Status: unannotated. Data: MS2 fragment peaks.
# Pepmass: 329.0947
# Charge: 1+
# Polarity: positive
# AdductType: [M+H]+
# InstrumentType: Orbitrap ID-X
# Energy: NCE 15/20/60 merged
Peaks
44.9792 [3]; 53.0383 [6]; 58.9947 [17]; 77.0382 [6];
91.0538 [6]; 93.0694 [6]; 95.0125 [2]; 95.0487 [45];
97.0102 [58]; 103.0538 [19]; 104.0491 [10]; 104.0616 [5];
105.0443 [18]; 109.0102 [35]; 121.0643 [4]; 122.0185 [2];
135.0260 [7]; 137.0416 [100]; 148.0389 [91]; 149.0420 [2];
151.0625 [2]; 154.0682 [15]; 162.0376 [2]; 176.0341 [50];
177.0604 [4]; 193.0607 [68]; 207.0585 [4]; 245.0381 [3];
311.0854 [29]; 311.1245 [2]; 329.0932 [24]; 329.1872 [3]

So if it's [M+H]+, the molecule itself is 329.0947 - 1.0073 = 328.0874 Da.
formula_candidates=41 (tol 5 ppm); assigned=C17H16N2O3S; error=-2.3 ppm; rdbe=11
Breaking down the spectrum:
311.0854 C17H15N2O2S+, loss of water (H2O)
193.0607 C9H9N2O3+, loss of C8H8S
176.0341 C9H6NO3+, loss of C8H11NS
154.0682 C8H12NS+, loss of C9H5NO3
148.0389 C8H6NO2+, loss of C9H11NOS
137.0416 C8H9S+, loss of C9H8N2O3
109.0102 C6H5S+, loss of C11H12N2O3
97.0102 C5H5S+, loss of C12H12N2O3
95.0487 C6H7O+, loss of C11H10N2O2S
Explained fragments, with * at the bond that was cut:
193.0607 *NC(=O)Cn1c(=O)oc2ccccc21
176.0341 *C(=O)Cn1c(=O)oc2ccccc21
154.0682 *NCC1(c2ccsc2)CC1
148.0389 *Cn1c(=O)oc2ccccc21
So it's O=C(Cn1c(=O)oc2ccccc21)NCC1(c2ccsc2)CC1, which fits C17H16N2O3S.
